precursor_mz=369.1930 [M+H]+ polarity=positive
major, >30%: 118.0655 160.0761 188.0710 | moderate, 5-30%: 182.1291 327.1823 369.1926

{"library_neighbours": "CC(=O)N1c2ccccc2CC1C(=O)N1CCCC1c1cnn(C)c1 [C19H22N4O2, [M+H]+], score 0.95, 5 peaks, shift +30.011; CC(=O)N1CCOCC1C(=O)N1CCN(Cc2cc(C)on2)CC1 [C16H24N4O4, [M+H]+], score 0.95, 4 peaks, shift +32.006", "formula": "C20H24N4O3", "precursor_ion": "C20H25N4O3+", "fragments": "188.0710 C11H10NO2+; 160.0761 C10H10NO+; 118.0655 C8H8N+", "smiles": "CC(=O)N1c2ccccc2CC1C(=O)N1CCN(Cc2cc(C)no2)CC1", "instrument": "Bruker timsTOF Pro 2", "collision_energy": "20 eV", "ccs": "186.8"}
